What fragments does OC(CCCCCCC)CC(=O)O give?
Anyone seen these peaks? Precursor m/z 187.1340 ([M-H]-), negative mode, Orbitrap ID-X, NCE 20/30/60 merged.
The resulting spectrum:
59.0134 100 C2H3O2-
187.1341 30 C10H19O3-
41.0028 7 C2HO-
125.0968 2 C8H13O-
